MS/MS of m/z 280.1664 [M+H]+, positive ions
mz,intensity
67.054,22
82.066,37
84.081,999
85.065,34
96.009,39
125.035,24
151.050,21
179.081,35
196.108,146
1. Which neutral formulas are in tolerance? C14H21N3O3 (+3.0 ppm), C13H26ClNO3 (-3.6 ppm), C12H18FN7 (-5.9 ppm), C14H24ClF2N (+9.3 ppm); 12 CHNOPSFCl formulas within 10 ppm
2. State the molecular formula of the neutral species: C14H21N3O3
3. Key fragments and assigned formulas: 196.108 C9H14N3O2+, 96.009 C4H2NO2+, 84.081 C5H10N+
4. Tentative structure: CC(C)CC(=O)N1CCC(NC(=O)c2ccon2)CC1
5. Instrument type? Bruker timsTOF Pro 2
6. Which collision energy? 40 eV
7. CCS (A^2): 168.0
